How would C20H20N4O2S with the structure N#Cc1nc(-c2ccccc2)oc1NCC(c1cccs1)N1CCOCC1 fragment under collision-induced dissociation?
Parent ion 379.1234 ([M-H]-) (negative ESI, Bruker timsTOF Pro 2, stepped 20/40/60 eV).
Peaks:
106.005	15	C4N3O-
183.044	100
197.060	3
379.122	82	C20H19N4O2S-
Collision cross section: 196.7
